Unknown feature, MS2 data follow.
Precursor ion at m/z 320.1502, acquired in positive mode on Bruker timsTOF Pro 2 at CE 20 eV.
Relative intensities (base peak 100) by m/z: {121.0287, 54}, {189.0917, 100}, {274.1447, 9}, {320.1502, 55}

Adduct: [M+H]+
Formula: C17H21NO5
Smiles: O=C(O)C1CN(C(=O)c2ccc(OC3CCCC3)cc2)CCO1
Name: 4-[4-(cyclopentyloxy)benzoyl]morpholine-2-carboxylic acid
